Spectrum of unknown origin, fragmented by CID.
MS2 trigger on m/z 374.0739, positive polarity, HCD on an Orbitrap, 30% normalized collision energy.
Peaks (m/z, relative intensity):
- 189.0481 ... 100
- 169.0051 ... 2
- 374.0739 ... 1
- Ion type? [M+H]+
- Predicted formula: C18H16ClN3O2S
- Proposed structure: COc1cc(Cl)cc(C(=O)NCCc2nc(-c3ccccn3)cs2)c1
